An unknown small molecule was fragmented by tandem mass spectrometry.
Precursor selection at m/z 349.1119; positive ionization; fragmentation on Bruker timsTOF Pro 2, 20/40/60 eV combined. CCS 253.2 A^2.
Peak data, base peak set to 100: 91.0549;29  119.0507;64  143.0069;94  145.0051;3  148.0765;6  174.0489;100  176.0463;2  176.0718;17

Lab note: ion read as [M+H]+, so M = 349.1119 - 1.0073 = 348.1046 Da.
With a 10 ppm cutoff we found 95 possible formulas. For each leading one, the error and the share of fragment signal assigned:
C13H15F3N4O4 +0.2 ppm, 100%
C11H12N10O4 +0.9 ppm, 100%
C18H18ClFN2O2 +1.6 ppm, 100%
C10H16F4N4O5 -3.0 ppm, 100%
C16H14F2N4O3 +3.5 ppm, 100%
In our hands C18H18ClFN2O2 and C11H12N10O4 covered the product ions equally; we went with C18H18ClFN2O2 (+1.6 ppm, RDBE 10).
Explained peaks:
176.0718 C10H10NO2+, loss of C8H9ClFN
174.0489 C8H10ClFN+, loss of C10H9NO2
143.0069 C7H5ClF+, loss of C11H14N2O2
Name: N-[(2-chloro-6-fluorophenyl)methyl]-N-methyl-2-[(3-methylphenyl)formamido]acetamide; Formula: C18H18ClFN2O2; SMILES: Cc1cccc(C(=O)NCC(=O)N(C)Cc2c(F)cccc2Cl)c1
Caveat: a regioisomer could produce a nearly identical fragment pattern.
